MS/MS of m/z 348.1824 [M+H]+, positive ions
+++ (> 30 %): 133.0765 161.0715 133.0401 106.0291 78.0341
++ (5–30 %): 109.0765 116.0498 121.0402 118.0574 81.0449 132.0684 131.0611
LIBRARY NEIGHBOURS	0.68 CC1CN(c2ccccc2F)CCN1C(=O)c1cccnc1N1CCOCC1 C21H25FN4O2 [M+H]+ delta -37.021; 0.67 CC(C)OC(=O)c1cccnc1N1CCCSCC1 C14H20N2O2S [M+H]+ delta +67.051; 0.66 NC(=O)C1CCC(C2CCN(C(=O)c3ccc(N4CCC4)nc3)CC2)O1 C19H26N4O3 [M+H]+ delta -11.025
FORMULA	C20H21N5O
PRECURSOR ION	C20H22N5O+
FRAGMENTS	161.0715 C9H9N2O+, 133.0765 C8H9N2+, 133.0401 C7H5N2O+, 121.0402 C6H5N2O+, 116.0498 C8H6N+, 109.0765 C6H9N2+, 106.0291 C6H4NO+, 78.0341 C5H4N+
SMILES	O=C(c1cccnc1NCCCn1cccn1)N1CCc2ccccc21
INSTRUMENT	Bruker timsTOF Pro 2
COLLISION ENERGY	60 eV
CCS	185.2
